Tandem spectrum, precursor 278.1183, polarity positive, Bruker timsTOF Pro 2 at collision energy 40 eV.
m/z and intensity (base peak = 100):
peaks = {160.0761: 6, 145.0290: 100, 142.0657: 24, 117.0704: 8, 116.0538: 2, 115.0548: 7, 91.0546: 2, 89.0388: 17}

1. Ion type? [M+H]+
2. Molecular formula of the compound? C18H15NO2
3. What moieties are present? amide, benzene ring, furan
4. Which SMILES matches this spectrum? O=C(c1cc2ccccc2o1)N1CCc2ccccc2C1
